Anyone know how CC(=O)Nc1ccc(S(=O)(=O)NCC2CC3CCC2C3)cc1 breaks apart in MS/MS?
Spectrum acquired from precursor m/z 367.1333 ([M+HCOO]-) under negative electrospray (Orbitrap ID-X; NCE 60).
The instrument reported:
44.998 -- 9
63.962 -- 8
64.970 -- 9
92.050 -- 13
94.029 -- 5
122.024 -- 11
133.053 -- 51
134.024 -- 2
134.061 -- 100
136.040 -- 3
149.048 -- 48
155.004 -- 3
197.015 -- 8
198.022 -- 3
255.149 -- 3
257.165 -- 8
279.117 -- 8
321.127 -- 77
